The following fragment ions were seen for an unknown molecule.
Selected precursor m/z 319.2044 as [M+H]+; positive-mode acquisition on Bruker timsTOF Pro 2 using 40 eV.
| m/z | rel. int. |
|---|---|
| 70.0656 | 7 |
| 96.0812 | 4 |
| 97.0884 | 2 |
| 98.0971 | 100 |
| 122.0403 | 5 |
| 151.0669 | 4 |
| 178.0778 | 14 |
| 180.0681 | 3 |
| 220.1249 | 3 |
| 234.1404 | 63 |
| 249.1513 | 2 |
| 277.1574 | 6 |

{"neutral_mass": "318.1968", "precursor_ion": "C16H24FN6+", "formula": "C16H23FN6", "rdbe": "8", "smiles": "CC(C)n1nnnc1-c1ccc(NC2CCN(C)CC2)cc1F", "name": "N-{3-fluoro-4-[1-(propan-2-yl)-1H-1,2,3,4-tetrazol-5-yl]phenyl}-1-methylpiperidin-4-amine"}
